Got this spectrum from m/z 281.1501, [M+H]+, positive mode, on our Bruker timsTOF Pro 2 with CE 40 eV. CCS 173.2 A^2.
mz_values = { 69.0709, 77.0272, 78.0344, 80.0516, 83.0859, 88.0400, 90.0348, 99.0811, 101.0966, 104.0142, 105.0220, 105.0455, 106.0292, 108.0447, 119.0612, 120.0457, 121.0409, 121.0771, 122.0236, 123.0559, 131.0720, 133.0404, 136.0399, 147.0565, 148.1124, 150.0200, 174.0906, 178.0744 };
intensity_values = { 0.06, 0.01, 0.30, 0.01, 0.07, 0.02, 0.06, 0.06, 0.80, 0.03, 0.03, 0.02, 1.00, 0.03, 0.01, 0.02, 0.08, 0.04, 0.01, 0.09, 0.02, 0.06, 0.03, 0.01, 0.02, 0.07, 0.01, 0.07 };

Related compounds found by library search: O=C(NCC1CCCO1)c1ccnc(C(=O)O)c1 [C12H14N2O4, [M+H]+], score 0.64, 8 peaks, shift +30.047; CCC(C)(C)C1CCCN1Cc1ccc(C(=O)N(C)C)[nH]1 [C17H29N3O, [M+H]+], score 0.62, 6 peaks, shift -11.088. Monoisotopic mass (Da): 280.1423. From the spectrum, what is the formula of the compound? C14H20N2O4. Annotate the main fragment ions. 178.0744 C9H10N2O2+; 150.0200 C7H4NO3+; 123.0559 C6H7N2O+; 121.0409 C6H5N2O+; 106.0292 C6H4NO+; 101.0966 C6H13O+; 83.0859 C6H11+; 78.0344 C5H4N+. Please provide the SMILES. CC(C)(C)C(CNC(=O)c1ccnc(C(=O)O)c1)OC. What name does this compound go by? 4-[(2-methoxy-3,3-dimethylbutyl)carbamoyl]pyridine-2-carboxylic acid.
